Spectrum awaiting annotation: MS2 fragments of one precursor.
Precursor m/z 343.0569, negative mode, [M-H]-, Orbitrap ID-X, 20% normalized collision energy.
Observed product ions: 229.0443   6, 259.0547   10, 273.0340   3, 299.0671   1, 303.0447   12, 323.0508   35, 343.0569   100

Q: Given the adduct [M-H]-, what is the neutral mass? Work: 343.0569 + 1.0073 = 344.0642 Da.
Taking C14H14F2N2O4S from the 61 candidates at 5 ppm (-0.2 ppm error, RDBE 8).
Can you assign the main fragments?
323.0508 C14H12FN2O4S-, loss of hydrogen fluoride (FH)
303.0447 C14H11N2O4S-, loss of F2H2
259.0547 C13H11N2O2S-, loss of CH2F2O2
229.0443 C12H9N2OS-, loss of C2H4F2O3
For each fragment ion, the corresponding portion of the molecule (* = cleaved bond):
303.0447 *C1(*)CCOCCC1NC(=O)c1cc2sc(C(=O)O)cc2[nH]1
Match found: C14H14F2N2O4S / c12cc(C(=O)O)sc1cc(C(=O)NC1CCOCCC1(F)F)[nH]2
Note: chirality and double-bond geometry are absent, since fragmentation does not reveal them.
